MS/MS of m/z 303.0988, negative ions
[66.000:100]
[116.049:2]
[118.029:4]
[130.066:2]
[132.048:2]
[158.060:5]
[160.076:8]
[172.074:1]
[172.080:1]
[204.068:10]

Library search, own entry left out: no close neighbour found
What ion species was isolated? [M-H]-
Predicted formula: C15H16N2O5
Assign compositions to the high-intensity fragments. 204.068 C11H10NO3-, 160.076 C10H10NO-, 66.000 C3NO-
Give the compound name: 3-[4-(3-methoxy-1,2-oxazole-5-amido)phenyl]-2-methylpropanoic acid
Report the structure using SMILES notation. COc1cc(C(=O)Nc2ccc(CC(C)C(=O)O)cc2)on1
Which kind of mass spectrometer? Bruker timsTOF Pro 2
Collision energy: 40 eV
Collision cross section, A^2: 178.1
